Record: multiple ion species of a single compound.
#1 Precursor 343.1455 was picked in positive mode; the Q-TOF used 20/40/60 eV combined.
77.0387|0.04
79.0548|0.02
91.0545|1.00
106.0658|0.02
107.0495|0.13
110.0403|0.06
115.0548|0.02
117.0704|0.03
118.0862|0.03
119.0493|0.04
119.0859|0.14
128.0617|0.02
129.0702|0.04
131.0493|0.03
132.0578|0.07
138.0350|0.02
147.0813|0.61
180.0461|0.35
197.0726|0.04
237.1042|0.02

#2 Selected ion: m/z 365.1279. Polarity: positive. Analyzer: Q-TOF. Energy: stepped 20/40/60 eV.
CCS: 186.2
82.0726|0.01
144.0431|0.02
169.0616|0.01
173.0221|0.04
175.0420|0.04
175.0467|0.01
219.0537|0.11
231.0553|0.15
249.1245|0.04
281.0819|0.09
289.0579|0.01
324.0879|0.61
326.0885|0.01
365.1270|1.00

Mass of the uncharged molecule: 342.1382 from 343.1455 as [M+H]+; 342.1387 from 365.1279 as [M+Na]+.
formula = C19H19FN2O3
fragments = from the [M+H]+ precursor, 180.0461 C9H7FNO2+, 119.0859 C9H11+, 110.0403 C6H5FN+, 107.0495 C7H7O+, 91.0545 C7H7+
smiles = C=CCOc1ccccc1CNC(=O)c1cc(NC(C)=O)ccc1F
name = 5-acetamido-2-fluoro-N-{[2-(prop-2-en-1-yloxy)phenyl]methyl}benzamide
